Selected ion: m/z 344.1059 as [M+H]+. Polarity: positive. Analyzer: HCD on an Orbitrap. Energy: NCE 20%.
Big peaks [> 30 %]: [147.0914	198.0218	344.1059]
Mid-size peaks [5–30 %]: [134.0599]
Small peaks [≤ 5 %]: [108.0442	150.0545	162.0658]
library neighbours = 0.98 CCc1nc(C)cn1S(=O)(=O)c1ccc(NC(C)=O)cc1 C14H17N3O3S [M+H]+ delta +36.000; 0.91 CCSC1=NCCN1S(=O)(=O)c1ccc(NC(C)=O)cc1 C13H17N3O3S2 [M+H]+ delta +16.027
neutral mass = 343.0991
formula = C17H17N3O3S
smiles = CC(=O)Nc1ccc(S(=O)(=O)n2cnc3cc(C)c(C)cc32)cc1
